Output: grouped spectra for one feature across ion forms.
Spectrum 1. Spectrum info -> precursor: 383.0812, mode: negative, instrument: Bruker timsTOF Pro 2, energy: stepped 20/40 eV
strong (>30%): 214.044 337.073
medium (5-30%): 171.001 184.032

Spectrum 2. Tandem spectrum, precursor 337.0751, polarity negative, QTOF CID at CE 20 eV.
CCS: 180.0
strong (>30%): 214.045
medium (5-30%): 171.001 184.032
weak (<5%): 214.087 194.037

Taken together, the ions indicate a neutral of 338.0830 from 383.0812 as [M+HCOO]-, 338.0824 from 337.0751 as [M-H]-.
Q: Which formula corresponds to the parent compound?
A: C16H16ClFN2O3
Q: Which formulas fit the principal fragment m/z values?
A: from the [M-H]- precursor, 214.045 C10H10ClFNO-; 194.037 C10H9ClNO-; 184.032 C9H8ClFN-
Q: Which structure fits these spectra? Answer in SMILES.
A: O=C(NCc1ccco1)N1CCOC(c2ccc(F)c(Cl)c2)C1
